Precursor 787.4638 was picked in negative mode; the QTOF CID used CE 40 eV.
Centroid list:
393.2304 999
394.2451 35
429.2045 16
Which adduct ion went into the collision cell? [2M-H]-. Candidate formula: C23H30N4O2. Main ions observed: 393.2304 C23H29N4O2-.
